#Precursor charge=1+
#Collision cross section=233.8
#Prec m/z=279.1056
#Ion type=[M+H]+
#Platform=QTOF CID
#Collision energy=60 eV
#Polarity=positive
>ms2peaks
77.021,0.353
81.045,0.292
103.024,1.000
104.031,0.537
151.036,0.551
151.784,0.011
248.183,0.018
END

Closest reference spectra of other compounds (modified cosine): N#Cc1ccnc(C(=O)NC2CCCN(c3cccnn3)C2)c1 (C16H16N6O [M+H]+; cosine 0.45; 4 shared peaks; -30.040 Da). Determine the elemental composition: C10H13F3N4O2. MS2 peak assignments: 81.045 C4H5N2+. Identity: 2-acetamido-N-[1-methyl-5-(trifluoromethyl)-1H-pyrazol-3-yl]propanamide. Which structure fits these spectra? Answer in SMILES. c1(NC(=O)C(C)NC(C)=O)cc(C(F)(F)F)n(C)n1.
